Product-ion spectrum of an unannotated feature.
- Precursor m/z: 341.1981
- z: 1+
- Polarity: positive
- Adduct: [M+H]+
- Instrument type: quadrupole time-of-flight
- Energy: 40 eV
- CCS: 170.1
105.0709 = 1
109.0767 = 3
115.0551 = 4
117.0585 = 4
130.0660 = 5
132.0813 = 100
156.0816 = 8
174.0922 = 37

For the [M+H]+ case the neutral comes to 341.1981 - 1.0073 = 340.1908 Da.
Elemental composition C19H24N4O2 (+2.6 ppm, RDBE 10), picked from 37 formulas within 10 ppm.
Annotated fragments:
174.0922 C11H12NO+, loss of C8H13N3O
156.0816 C11H10N+, loss of C8H15N3O2
132.0813 C9H10N+, loss of C10H15N3O2
130.0660 C9H8N+, loss of C10H17N3O2
117.0585 C8H7N+, loss of C11H18N3O2
115.0551 C9H7+, loss of C10H18N4O2
Substructure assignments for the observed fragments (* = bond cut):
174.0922 *C1CCN(C(C)=O)c2ccccc21
132.0813 *C1CCN(*)c2ccccc21
130.0660 *C1CCN(*)c2ccccc21
Match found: C19H24N4O2 / CC(=O)N1CCC(NC(=O)CCc2cn(C)nc2C)c2ccccc21
